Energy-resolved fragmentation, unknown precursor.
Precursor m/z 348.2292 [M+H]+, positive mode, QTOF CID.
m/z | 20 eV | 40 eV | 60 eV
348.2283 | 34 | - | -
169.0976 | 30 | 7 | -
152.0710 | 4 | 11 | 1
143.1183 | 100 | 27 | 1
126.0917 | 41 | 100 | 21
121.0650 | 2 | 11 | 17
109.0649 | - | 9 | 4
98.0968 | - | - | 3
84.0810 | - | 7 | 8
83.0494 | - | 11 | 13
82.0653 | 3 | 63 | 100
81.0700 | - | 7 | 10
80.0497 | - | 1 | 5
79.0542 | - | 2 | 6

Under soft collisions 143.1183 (C7H15N2O+) leads; under hard collisions 82.0653 (C5H8N+) leads.
Fragments: 169.0976 C8H13N2O2+, 152.0710 C8H10NO2+, 143.1183 C7H15N2O+, 126.0917 C7H12NO+, 121.0650 C8H9O+, 83.0494 C5H7O+, 82.0653 C5H8N+
Formula: C19H29N3O3
Smiles: C(C(N)=O)C1CCN(C(=O)NC(C)CCc2ccc(OC)cc2)CC1
Name: 4-(carbamoylmethyl)-N-[4-(4-methoxyphenyl)butan-2-yl]piperidine-1-carboxamide
